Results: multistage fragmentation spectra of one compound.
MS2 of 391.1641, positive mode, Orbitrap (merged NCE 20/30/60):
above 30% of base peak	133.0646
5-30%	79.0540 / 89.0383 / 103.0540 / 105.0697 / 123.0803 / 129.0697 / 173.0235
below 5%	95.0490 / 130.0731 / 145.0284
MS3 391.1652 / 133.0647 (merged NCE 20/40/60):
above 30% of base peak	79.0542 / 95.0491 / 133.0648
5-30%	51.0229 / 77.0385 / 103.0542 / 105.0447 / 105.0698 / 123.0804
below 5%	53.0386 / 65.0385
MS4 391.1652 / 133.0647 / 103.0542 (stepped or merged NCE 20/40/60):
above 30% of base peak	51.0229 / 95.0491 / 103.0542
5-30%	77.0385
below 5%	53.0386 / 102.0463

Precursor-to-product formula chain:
C23H23N2O4+, minus C14H14N2O3 gives C9H9O+, minus CH2O gives C8H7+
Question: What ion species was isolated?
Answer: [M+H]+
Question: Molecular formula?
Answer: C23H22N2O4
Question: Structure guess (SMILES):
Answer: CCc1ccc(C(=O)N2CCN(C(=O)c3coc(=O)c4ccccc34)CC2)cc1
